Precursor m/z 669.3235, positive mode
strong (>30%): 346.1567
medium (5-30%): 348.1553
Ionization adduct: [2M+Na]+. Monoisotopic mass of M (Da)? 323.1667. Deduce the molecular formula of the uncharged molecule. C16H25N3O2S. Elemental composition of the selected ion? C32H50N6NaO4S2+. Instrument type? Bruker timsTOF Pro 2. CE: 40 eV. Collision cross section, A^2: 260.7.
